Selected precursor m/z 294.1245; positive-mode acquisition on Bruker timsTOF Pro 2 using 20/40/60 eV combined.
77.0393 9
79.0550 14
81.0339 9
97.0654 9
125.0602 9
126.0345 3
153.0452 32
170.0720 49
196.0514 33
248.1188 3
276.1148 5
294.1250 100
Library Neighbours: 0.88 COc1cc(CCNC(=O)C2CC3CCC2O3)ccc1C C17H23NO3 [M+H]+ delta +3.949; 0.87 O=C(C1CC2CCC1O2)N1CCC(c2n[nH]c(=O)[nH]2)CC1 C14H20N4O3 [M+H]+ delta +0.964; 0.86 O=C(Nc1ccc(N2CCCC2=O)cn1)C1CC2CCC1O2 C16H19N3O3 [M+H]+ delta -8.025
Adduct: [M+H]+
Candidate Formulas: C6H18ClF2N7O2 (-2.2 ppm), C17H15N3O2 (+2.7 ppm), C14H19ClF3N (+4.8 ppm), C12H15F4N3O (+7.2 ppm); 27 CHNOPSFCl formulas within 10 ppm
Formula: C17H15N3O2
Fragments: 196.0514 C11H6N3O+, 170.0720 C10H8N3+, 153.0452 C10H5N2+
Rdbe: 12
Smiles: N#Cc1cc(NC(=O)C2CC3CCC2O3)nc2ccccc12
